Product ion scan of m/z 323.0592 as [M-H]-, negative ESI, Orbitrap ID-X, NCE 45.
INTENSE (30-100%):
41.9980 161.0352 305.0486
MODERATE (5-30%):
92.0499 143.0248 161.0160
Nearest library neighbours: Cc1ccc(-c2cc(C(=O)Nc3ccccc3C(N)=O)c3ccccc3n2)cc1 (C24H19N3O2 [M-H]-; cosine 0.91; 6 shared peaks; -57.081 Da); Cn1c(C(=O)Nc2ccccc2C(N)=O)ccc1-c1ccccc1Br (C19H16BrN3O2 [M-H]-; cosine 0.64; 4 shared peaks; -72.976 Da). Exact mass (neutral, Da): 324.0666. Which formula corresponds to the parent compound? C18H13ClN2O2. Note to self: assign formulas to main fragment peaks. 305.0486 C18H10ClN2O-; 161.0352 C8H5N2O2-; 41.9980 CNO-. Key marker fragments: 41.9980 = cyanate. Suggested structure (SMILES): NC(=O)c1ccccc1NC(=O)c1cccc2c(Cl)cccc12.
